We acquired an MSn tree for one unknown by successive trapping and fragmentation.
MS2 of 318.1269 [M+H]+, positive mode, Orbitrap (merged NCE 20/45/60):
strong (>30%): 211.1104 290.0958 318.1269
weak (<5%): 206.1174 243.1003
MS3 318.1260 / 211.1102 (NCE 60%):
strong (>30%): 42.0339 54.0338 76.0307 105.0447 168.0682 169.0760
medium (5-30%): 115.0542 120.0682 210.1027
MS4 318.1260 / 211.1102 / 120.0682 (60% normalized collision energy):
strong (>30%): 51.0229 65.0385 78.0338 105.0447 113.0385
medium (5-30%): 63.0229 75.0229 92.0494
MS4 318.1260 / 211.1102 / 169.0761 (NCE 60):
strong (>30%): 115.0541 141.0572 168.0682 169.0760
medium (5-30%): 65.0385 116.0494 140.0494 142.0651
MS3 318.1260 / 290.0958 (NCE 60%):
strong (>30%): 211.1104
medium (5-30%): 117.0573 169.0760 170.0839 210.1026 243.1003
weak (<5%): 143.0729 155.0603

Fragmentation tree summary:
C16H20N3O2S+, minus C3H7O2S gives C13H13N3+, minus C6H5N gives C7H8N2+
C16H20N3O2S+, minus C3H7O2S gives C13H13N3+, minus C2H4N gives C11H9N2+
C16H20N3O2S+, minus C2H4 gives C14H16N3O2S+
{"formula": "C16H19N3O2S", "smiles": "Cc1nc(Nc2ccc(S(C)(=O)=O)cc2)cc(C2CCC2)n1"}
